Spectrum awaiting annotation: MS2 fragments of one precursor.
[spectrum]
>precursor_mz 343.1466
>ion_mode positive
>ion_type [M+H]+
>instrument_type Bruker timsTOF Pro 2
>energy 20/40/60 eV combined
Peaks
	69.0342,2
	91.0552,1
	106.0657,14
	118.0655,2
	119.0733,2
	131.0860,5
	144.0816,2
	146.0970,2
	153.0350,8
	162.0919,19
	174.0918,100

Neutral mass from [M+H]+: 343.1466 - 1.0073 = 342.1393 Da.
Elemental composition C19H19FN2O3 (+4.0 ppm, RDBE 11), picked from 66 formulas within 10 ppm.
Identify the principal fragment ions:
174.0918 C11H12NO+, loss of C8H8FNO2
162.0919 C10H12NO+, loss of C9H8FNO2
153.0350 C8H6FO2+, loss of C11H14N2O
131.0860 C10H11+, loss of C9H9FN2O3
Substructures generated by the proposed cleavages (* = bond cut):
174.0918 *Cc1ccc(N2CCCC2=O)cc1
162.0919 *c1ccc(N2CCCC2=O)cc1
153.0350 *C(=O)c1ccc(OC)cc1F
The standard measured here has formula C19H19FN2O3 and structure COc1ccc(C(=O)NCc2ccc(N3CCCC3=O)cc2)c(F)c1.
